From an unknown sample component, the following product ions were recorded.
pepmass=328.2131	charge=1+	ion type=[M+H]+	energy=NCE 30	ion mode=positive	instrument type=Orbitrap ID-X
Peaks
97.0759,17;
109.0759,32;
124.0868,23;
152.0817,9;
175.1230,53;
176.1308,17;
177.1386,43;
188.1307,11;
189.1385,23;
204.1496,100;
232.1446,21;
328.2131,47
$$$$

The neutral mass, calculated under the [M+H]+ assumption, is 328.2131 - 1.0073 = 327.2058 Da.
9 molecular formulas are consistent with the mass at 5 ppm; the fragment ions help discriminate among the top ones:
C18H25N5O -0.3 ppm, 100%
C10H27ClFN9 -1.1 ppm, 74%
C18H33NS2 +1.2 ppm, 0%
C13H25F4N5 +3.7 ppm, 13%
C15H26FN5O2 -3.8 ppm, 94%
Formula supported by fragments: C18H25N5O, -0.3 ppm, RDBE 9.
Product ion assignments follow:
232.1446 C13H18N3O+, loss of C5H8N2
204.1496 C12H18N3+, loss of C6H8N2O
177.1386 C11H17N2+, loss of C7H9N3O
176.1308 C11H16N2+, loss of C7H10N3O
175.1230 C11H15N2+, loss of C7H11N3O
152.0817 C7H10N3O+, loss of C11H16N2
124.0868 C6H10N3+, loss of C12H16N2O
109.0759 C6H9N2+, loss of C12H17N3O
97.0759 C5H9N2+, loss of C13H17N3O
The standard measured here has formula C18H25N5O and structure CCN(CC)c1ccc(C=NNC(=O)Cn2nc(C)cc2C)cc1.
